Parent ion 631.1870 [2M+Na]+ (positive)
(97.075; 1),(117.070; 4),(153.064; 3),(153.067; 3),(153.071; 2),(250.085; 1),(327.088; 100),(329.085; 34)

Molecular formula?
C16H17ClN2O2
Precursor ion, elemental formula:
C32H34Cl2N4NaO4+
Groups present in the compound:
amide, benzene ring, aryl chloride
Propose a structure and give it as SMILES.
Cc1noc(Cl)c1CC(=O)N(C)C1CCc2ccccc21
Which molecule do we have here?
2-(5-chloro-3-methyl-1,2-oxazol-4-yl)-N-(2,3-dihydro-1H-inden-1-yl)-N-methylacetamide
Instrument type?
Bruker timsTOF Pro 2
Energy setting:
stepped 20/40/60 eV
CCS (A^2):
227.5
